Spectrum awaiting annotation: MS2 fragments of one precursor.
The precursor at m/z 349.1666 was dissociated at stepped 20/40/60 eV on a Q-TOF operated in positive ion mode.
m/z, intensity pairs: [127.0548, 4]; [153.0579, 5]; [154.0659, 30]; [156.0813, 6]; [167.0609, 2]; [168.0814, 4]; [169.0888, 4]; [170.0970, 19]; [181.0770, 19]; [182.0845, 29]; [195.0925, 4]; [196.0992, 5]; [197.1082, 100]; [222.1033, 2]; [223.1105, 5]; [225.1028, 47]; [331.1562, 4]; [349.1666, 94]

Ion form [M+H]+; neutral M computed as 349.1666 - 1.0073 = 348.1593.
There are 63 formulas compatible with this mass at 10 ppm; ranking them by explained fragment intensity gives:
C13H17FN10O +6.4 ppm, 97%
C11H22FN8O2P +1.7 ppm, 95%
C20H20N4O2 +2.0 ppm, 95%
C17H21FN4O3 -1.3 ppm, 94%
C18H25N2O3P -2.7 ppm, 93%
Parsimony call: C20H20N4O2 (+2.0 ppm, RDBE 13) beats C13H17FN10O, which covers the fragments equally but needs more heteroatom kinds.
With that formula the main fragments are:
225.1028 C14H13N2O+, loss of C6H8N2O
197.1082 C13H13N2+, loss of C7H8N2O2
196.0992 C13H12N2+, loss of C7H9N2O2
182.0845 C12H10N2+, loss of C8H11N2O2
181.0770 C12H9N2+, loss of C8H12N2O2
156.0813 C11H10N+, loss of C9H11N3O2
154.0659 C11H8N+, loss of C9H13N3O2
Candidate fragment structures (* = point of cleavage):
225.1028 *C(=O)c1cncc(-c2ccc(N(C)C)cc2)c1
197.1082 *c1cncc(-c2ccc(N(C)C)cc2)c1
196.0992 *c1cncc(-c2ccc(N(C)C)cc2)c1
156.0813 *c1ccc(-c2cncc(*)c2)cc1
Everything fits CN(C)c1ccc(-c2cncc(C(=O)NCc3cccc(=O)[nH]3)c2)cc1, a C20H20N4O2 molecule.
